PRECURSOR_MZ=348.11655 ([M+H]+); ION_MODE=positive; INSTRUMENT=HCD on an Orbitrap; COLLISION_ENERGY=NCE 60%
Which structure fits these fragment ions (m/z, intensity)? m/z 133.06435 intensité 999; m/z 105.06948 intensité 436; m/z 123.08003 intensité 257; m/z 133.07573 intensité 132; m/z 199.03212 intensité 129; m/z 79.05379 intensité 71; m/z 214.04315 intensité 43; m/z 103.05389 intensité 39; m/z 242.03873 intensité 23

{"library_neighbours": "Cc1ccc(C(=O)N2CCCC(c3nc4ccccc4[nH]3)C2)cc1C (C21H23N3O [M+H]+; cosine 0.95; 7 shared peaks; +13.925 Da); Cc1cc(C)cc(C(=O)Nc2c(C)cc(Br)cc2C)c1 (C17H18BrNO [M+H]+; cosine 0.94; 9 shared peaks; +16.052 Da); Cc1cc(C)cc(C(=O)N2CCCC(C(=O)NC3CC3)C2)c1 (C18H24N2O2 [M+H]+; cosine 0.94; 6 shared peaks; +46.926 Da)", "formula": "C20H17N3OS", "precursor_ion": "C20H18N3OS+", "fragments": "199.03212 C11H7N2S+; 133.06435 C9H9O+; 105.06948 C8H9+", "smiles": "Cc1ccc(C(=O)Nc2cccc(-c3cn4ccsc4n3)c2)cc1C"}
